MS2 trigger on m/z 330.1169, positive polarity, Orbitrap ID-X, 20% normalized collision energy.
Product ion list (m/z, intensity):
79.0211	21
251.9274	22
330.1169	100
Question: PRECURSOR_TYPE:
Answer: [M+H-H2O]+
Question: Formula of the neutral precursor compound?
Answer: C18H21NO4S
Question: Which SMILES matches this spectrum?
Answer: CC(C)(C)C1CCc2c(sc(NC(=O)c3ccco3)c2C(=O)O)C1
Question: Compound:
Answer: CaCCinh-A01
